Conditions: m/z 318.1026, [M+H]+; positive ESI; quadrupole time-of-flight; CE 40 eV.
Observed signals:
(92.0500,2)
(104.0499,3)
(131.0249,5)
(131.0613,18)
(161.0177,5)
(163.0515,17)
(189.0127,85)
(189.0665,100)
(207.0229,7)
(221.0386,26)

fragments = 221.0386 C10H9N2O2S+, 207.0229 C9H7N2O2S+, 189.0665 C10H9N2O2+, 189.0127 C9H5N2OS+, 163.0515 C8H7N2O2+, 161.0177 C8H5N2S+, 131.0613 C8H7N2+, 131.0249 C7H3N2O+
formula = C14H15N5O2S
smiles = CCn1cnnc1SCc1cn2cccc(C(=O)OC)c2n1
